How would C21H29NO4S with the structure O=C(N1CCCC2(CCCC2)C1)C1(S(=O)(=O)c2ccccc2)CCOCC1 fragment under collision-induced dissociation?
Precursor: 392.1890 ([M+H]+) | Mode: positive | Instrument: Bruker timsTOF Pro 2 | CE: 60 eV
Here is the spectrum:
- STRONG (above 30% of base peak): 220.1708 [C14H22NO+] / 206.1548 [C13H20NO+] / 125.0066 [C6H5OS+] / 98.0609 [C5H8NO+] / 97.0117 [C5H5S+] / 81.0712 [C6H9+]
- MEDIUM (5-30%): 194.1545 [C12H20NO+] / 166.1230 [C10H16NO+] / 138.1286 [C9H16N+] / 83.0505 [C5H7O+] / 79.0556 [C6H7+] / 77.0399 [C6H5+]
Ion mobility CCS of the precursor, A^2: 187.0
